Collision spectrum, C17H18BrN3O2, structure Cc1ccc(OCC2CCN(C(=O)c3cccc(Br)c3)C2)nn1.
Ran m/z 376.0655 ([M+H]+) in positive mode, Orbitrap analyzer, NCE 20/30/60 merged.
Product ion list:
94.0409	2
111.0550	3	C5H7N2O+
172.9593	11
176.1181	7	C10H14N3+
182.9438	100	C7H4BrO+
211.9706	5	C8H7BrNO+
266.0174	86	C12H13BrNO+
376.0649	9	C17H19BrN3O2+
